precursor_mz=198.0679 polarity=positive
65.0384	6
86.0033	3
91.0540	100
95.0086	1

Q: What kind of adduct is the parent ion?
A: [M+H]+
Q: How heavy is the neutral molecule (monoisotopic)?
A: 197.0607
Q: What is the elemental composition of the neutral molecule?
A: C10H12ClNO
Q: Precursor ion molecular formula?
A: C10H13ClNO+
Q: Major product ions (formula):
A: 91.0540 C7H7+
Q: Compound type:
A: Benzenoids / Benzene and substituted derivatives
Q: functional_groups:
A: amide; benzene ring
Q: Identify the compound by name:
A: Beclamide
Q: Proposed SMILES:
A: O=C(CCCl)NCc1ccccc1
Q: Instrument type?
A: Orbitrap ID-X
Q: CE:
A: NCE 60%
